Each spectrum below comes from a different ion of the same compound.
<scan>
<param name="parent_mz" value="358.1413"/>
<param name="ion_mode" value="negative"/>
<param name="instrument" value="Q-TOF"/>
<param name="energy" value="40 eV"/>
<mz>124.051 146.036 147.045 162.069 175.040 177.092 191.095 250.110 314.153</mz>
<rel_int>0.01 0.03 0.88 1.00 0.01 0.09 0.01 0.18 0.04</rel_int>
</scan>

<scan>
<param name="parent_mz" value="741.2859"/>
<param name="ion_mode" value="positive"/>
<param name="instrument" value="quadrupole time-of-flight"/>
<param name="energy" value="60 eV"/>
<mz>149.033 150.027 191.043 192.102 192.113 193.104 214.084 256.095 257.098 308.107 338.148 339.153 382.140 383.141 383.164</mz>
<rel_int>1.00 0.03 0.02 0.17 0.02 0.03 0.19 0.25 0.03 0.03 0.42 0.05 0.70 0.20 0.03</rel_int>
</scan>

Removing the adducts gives 359.1486 from 358.1413 as [M-H]-, 359.1483 from 741.2859 as [2M+Na]+.
1. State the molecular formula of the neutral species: C18H21N3O5
2. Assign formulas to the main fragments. from the [M-H]- precursor, 314.153 C17H20N3O3-; 250.110 C13H16NO4-; 177.092 C11H13O2-; 162.069 C8H8N3O-; 147.045 C9H7O2-
3. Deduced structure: COc1cc2c(cc1OC)C(CC(=O)O)N(C(=O)Cn1cccn1)CC2
